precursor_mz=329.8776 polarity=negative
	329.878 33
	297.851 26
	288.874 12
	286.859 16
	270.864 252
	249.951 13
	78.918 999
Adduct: [M-H]-
Predicted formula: C10H7Br2NO2
Major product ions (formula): 270.864 C8H3Br2N-; 78.918 Br-
DBE: 7
Annotated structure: COC(=O)c1c[nH]c2cc(Br)c(Br)cc12
Common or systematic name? methyl 5,6-dibromo-1H-indole-3-carboxylate
Which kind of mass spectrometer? Orbitrap ID-X
CE: NCE 60%
